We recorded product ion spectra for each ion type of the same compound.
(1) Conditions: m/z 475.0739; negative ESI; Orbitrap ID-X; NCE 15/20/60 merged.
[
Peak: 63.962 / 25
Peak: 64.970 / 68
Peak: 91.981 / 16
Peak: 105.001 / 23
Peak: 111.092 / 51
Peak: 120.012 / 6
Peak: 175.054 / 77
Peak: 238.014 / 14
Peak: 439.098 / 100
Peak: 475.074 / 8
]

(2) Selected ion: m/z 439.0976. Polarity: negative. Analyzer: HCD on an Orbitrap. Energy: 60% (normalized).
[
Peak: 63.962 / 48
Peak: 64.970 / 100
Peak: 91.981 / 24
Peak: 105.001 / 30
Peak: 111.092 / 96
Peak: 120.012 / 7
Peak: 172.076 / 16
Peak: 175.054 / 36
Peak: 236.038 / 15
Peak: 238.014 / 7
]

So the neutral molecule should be 440.1045 from 475.0739 as [M+Cl]-; 440.1049 from 439.0976 as [M-H]-.
Question: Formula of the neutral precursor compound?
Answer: C17H23F3N2O4S2
Question: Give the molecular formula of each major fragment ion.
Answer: from the [M+Cl]- precursor, 439.098 C17H22F3N2O4S2-; 111.092 C6H11N2-; 105.001 C3H5O2S-; 64.970 HO2S-; 63.962 O2S-
Question: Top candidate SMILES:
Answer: O=S(=O)(Cc1ccc(C(F)(F)F)cc1)NCC1CCN(S(=O)(=O)C2CC2)CC1
